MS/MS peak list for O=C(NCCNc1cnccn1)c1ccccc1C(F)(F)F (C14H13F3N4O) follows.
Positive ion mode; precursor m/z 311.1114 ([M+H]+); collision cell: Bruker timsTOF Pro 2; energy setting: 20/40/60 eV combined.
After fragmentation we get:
(95.0296, 4%),(102.0342, 18%)
(122.0717, 32%),(130.0291, 69%)
(145.0266, 100%),(150.0355, 37%)
(173.0214, 93%),(196.0573, 10%)
(216.0636, 89%),(293.1005, 5%)
(311.1116, 73%)
